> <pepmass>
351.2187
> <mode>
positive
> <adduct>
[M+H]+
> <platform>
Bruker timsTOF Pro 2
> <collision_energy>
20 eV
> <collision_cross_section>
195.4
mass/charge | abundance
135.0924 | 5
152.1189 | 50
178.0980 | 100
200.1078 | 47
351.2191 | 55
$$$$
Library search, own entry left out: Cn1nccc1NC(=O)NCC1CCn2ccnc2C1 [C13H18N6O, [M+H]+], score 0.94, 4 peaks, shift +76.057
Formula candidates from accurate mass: C21H26N4O (+2.2 ppm), C16H32FN2O3P (-5.8 ppm), C19H36Cl2O (-8.3 ppm), C21H31FOS (+9.9 ppm); 27 CHNOPSFCl formulas within 10 ppm
Molecular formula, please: C21H26N4O
Rings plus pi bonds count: 11
Which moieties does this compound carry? amide; benzene ring; indole; piperidine; pyrazole
In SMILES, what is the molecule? [nH]1c(C(=O)N2CCC(c3ccn[nH]3)CC2)cc2ccc(C(C)(C)C)cc12
